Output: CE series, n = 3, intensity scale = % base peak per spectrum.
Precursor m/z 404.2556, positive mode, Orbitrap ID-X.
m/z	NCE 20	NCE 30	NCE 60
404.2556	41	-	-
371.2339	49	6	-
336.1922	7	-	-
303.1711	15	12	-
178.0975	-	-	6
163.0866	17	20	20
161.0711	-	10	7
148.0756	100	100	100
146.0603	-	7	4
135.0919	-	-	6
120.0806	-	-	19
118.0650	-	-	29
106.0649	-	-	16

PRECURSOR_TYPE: [M+H]+
Give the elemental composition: C22H33N3O4
Name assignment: HDAC-IN-3
Output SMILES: O=C(CCc1ccc(CNC(C(=O)OC2CCCC2)C2CCCCC2)cn1)NO
